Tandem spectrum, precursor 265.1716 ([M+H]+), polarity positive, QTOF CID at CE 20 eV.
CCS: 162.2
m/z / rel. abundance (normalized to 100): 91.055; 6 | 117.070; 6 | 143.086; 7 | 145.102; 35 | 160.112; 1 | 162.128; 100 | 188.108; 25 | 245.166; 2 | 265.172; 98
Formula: C15H21FN2O
Smiles: O=C(NCCCF)N1CCC(Cc2ccccc2)C1
Name: 3-benzyl-N-(3-fluoropropyl)pyrrolidine-1-carboxamide
